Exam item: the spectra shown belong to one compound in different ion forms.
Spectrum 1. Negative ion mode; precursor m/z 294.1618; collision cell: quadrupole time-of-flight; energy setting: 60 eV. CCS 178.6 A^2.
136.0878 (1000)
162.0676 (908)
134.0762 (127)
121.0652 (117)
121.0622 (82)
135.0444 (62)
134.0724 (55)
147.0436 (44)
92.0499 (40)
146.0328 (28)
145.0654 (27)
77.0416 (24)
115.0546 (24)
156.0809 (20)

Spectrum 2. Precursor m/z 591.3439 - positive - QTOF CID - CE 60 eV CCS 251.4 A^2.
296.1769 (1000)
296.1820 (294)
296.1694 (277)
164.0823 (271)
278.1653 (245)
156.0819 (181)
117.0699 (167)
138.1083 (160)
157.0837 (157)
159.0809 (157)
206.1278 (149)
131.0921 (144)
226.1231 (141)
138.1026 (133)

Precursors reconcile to 295.1691 from 294.1618 as [M-H]-; 295.1683 from 591.3439 as [2M+H]+.
Molecular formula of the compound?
C18H21N3O
Interpreted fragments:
from the [M-H]- precursor, 162.0676 C8H8N3O-, 147.0436 C7H5N3O-, 136.0878 C7H10N3-, 135.0444 C6H5N3O-, 134.0724 C7H8N3-
Exam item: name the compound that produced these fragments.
1-benzyl-N-(3-cyclopropyl-4-methyl-1H-pyrazol-5-yl)cyclopropane-1-carboxamide
Putative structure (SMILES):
Cc1c(C2CC2)n[nH]c1NC(=O)C1(Cc2ccccc2)CC1
